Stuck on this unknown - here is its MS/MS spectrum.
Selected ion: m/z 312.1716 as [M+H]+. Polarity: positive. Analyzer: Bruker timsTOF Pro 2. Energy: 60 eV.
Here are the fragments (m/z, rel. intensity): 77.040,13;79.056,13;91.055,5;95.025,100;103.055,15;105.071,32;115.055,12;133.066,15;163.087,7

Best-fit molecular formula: C18H21N3O2. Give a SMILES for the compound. O=C(NC1c2ccccc2CC1O)c1ccn(C2CCCC2)n1. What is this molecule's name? 1-cyclopentyl-N-[(1S,2R)-2-hydroxy-2,3-dihydro-1H-inden-1-yl]-1H-pyrazole-3-carboxamide.
